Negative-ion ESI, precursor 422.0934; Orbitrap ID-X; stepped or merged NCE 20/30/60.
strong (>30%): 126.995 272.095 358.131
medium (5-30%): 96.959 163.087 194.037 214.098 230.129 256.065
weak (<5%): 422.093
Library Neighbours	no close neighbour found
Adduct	[M-H]-
Formula	C19H22ClN3O4S
Precursor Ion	C19H21ClN3O4S-
Neutral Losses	O2S (sulfur dioxide) to 358.131
Smiles	c12cc(NC(=O)C(C)(C)Oc3ccc(Cl)cc3)c(C)cc1N(C)S(=O)(=O)N2C
